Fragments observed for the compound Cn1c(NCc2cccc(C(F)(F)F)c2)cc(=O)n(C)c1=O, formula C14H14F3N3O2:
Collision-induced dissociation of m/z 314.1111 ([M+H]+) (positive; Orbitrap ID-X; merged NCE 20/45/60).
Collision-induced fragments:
314.1108:100 111.0552:37 294.1049:33 168.0767:31 159.0416:10 57.0447:8 217.0773:4 274.0988:4 55.0178:4 216.0696:4 237.0835:3 156.0443:3 82.0286:3 197.0710:3 181.0460:2
